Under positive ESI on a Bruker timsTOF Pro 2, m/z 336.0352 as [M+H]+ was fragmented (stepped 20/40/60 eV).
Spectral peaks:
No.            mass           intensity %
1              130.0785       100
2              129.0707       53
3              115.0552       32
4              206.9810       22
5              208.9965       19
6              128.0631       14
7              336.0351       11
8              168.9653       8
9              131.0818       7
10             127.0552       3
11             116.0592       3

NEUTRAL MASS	335.0269
PRECURSOR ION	C14H15BrN3O2+
FRAGMENTS	208.9965 C10H10Br+, 206.9810 C10H8Br+, 168.9653 C7H6Br+, 130.0785 C10H10+, 129.0707 C10H9+, 128.0631 C10H8+, 127.0552 C10H7+, 115.0552 C9H7+
FORMULA	C14H14BrN3O2
RDBE	9
GROUPS	amide; benzene ring; aryl bromide
NAME	3-{3-[(4-bromophenyl)methyl]azetidine-1-carbonyl}-5-methyl-1,2,4-oxadiazole
SMILES	Cc1nc(C(=O)N2CC(Cc3ccc(Br)cc3)C2)no1
